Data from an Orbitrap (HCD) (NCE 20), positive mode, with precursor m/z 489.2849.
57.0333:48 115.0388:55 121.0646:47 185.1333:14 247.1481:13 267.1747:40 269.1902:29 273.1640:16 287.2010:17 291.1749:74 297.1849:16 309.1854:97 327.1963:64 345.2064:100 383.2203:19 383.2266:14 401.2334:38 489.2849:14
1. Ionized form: [M+H]+
2. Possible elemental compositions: C28H40O7 (+0.5 ppm), C22H46Cl2N2O5 (-1.5 ppm), C25H41FO8 (-1.9 ppm), C19H37ClF4N8 (+2.1 ppm), C25H40N6S2 (+4.2 ppm); 75 CHNOPSFCl formulas within 5 ppm
3. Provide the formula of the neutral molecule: C28H40O7
4. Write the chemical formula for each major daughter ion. 401.2334 C24H33O5+; 345.2064 C21H29O4+; 327.1963 C21H27O3+; 309.1854 C21H25O2+; 267.1747 C19H23O+; 121.0646 C8H9O+; 115.0388 C5H7O3+; 57.0333 C3H5O+
5. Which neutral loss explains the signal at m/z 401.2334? C4H8O2
6. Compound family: Pregnane steroids
7. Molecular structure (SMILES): CCCC(=O)OC1(C(=O)COC(=O)CC)CCC2C3CCC4=CC(=O)CCC4(C)C3C(O)CC21C
8. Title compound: Hydrocortisone buteprate
